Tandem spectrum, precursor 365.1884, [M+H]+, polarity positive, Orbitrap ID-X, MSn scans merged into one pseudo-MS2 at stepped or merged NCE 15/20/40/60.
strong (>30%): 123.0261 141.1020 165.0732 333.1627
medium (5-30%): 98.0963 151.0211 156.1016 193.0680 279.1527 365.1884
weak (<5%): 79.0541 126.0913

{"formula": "C19H28N2O3S", "rdbe": "7", "smiles": "C1CN(C(=O)OC)CCC1CNC(=O)Cc1ccc(SC(C)C)cc1"}
